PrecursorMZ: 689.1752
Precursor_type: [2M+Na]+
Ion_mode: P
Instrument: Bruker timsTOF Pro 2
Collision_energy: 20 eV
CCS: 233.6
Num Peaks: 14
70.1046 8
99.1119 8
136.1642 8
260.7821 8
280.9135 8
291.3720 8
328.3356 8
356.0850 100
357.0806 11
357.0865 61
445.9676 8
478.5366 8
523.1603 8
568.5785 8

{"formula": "C19H15N3OS"}
